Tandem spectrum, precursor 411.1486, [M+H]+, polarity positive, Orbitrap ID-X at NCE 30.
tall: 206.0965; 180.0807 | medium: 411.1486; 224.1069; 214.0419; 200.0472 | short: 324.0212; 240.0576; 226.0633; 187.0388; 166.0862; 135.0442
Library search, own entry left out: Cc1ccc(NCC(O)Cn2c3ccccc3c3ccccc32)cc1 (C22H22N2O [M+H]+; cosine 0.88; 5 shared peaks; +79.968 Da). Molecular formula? C23H23ClN2O3. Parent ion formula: C23H24ClN2O3+. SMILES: c12ccccc1n(CC(O)CNc1cc(OC)c(Cl)cc1OC)c1ccccc21.
